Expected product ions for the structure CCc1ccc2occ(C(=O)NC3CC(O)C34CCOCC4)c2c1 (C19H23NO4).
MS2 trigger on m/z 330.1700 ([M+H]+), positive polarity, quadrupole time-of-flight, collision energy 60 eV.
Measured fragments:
77.0389 | 2 "C6H5+"; 91.0548 | 22 "C7H7+"; 102.0467 | 10 "C8H6+"; 115.0548 | 39 "C9H7+"; 117.0704 | 14 "C9H9+"; 127.0548 | 2 "C10H7+"; 130.0419 | 44 "C9H6O+"; 158.0363 | 11 "C10H6O2+"
173.0600 | 100 "C11H9O2+"
